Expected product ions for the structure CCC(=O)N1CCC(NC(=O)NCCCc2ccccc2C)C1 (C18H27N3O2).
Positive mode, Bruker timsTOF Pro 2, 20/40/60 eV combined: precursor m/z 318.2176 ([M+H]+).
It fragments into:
{"mz": [70.0650,87.0916,105.0699,113.0711,143.1184,150.1281,169.0976,318.2179],
 "intensity": [30,46,28,6,100,9,5,23]}
Ion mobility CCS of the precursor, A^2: 174.3
